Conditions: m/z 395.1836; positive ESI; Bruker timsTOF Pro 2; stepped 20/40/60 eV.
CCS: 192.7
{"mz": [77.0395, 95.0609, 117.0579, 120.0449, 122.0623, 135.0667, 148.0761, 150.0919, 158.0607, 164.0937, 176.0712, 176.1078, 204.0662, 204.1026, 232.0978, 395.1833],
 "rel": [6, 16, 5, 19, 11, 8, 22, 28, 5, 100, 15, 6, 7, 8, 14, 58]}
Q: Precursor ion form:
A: [M+H]+
Q: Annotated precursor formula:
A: C20H23N6O3+
Q: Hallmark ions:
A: 77.0395 = phenyl
Q: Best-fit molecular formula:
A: C20H22N6O3
Q: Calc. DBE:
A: 13
Q: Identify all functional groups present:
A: lactam; benzene ring
Q: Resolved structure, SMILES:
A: CCNc1cnc(-c2noc(C3CC(=O)N(c4ccccc4OCC)C3)n2)cn1
